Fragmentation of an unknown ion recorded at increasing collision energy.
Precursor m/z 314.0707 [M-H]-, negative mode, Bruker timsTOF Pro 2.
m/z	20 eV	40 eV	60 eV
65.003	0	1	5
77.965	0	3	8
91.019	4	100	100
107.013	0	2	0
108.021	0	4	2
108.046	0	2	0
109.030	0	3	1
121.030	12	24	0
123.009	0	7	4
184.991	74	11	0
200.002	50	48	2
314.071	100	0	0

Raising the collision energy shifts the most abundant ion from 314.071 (C13H16NO6S-) to 91.019 (C6H3O-).
{"fragments": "200.002 C7H6NO4S-; 184.991 C7H5O4S-; 121.030 C7H5O2-; 91.019 C6H3O-", "formula": "C13H17NO6S", "smiles": "c12cccc(S(=O)(=O)NC(CC(C)C)C(=O)O)c1OCO2"}
